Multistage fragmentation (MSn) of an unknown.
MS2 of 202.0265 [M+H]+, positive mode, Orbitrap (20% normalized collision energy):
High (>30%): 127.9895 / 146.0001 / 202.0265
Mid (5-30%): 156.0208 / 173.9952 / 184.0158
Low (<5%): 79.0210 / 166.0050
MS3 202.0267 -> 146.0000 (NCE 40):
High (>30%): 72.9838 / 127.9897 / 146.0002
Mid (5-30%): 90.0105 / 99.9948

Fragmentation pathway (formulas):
C8H9ClNO3+ -(C3H4O)-> C5H5ClNO2+
From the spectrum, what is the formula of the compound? C8H8ClNO3. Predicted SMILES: CCOc1ccc(Cl)c(C(=O)O)n1.
